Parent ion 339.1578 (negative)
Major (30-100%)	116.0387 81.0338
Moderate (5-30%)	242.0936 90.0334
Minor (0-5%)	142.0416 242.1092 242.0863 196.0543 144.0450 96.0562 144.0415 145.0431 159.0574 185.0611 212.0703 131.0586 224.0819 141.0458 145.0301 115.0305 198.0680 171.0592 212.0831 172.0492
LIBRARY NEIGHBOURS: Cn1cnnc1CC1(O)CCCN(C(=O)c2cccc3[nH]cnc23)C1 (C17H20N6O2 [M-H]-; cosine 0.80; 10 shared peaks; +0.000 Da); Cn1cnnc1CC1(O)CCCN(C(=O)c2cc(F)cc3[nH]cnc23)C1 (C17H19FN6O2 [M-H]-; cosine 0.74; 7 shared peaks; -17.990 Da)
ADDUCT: [M-H]-
FORMULA: C17H20N6O2
FRAGMENTS: 242.0936 C13H12N3O2-, 196.0543 C11H6N3O-, 142.0416 C8H4N3-, 116.0387 C7H4N2-, 81.0338 C5H5O-
SMILES: Cn1cnnc1CC1(O)CCCN(C(=O)c2cccc3[nH]ncc23)C1
NAME: 1-(1H-indazole-4-carbonyl)-3-[(4-methyl-4H-1,2,4-triazol-3-yl)methyl]piperidin-3-ol
INSTRUMENT: Bruker timsTOF Pro 2
COLLISION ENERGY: 60 eV
CCS: 175.9
